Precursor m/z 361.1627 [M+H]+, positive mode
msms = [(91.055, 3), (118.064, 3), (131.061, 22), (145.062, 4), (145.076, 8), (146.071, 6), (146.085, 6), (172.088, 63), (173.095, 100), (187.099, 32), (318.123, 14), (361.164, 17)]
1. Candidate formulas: C18H23F3O4 (+1.6 ppm), C19H19F3N4 (-2.1 ppm), C16H25F5OS (+2.2 ppm), C14H22F2N6OS (+2.9 ppm); 79 CHNOPSFCl formulas within 10 ppm
2. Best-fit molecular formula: C19H19F3N4
3. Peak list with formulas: 187.099 C10H11N4+; 173.095 C10H11N3+; 172.088 C10H10N3+; 146.071 C8H8N3+; 145.062 C8H7N3+
4. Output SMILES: CC(c1ccc(-n2cncn2)cc1)N(C)Cc1cccc(C(F)(F)F)c1
5. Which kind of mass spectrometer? Bruker timsTOF Pro 2
6. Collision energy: 40 eV
7. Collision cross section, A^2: 178.5
